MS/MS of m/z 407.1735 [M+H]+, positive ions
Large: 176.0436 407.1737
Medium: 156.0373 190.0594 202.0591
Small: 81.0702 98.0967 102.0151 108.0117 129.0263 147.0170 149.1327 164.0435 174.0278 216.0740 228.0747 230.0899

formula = C17H25F3N4O2S
fragments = 202.0591 C8H7F3N3+; 190.0594 C7H7F3N3+; 176.0436 C6H5F3N3+
smiles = FC(F)(F)c1ccnc(N2CCC(C3CCCCCN3S(C)(=O)=O)CC2)n1
instrument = Bruker timsTOF Pro 2
collision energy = stepped 20/40/60 eV
ccs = 184.6
